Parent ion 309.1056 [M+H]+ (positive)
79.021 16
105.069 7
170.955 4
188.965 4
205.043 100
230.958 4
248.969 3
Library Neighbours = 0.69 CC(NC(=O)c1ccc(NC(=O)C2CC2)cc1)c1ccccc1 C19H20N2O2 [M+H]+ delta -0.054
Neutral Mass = 308.0983
Formula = C18H16N2OS
Groups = thioether; benzene ring; pyrimidine
Smiles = CC(Sc1nc(=O)cc(-c2ccccc2)[nH]1)c1ccccc1
Instrument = Orbitrap ID-X
Collision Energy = NCE 20
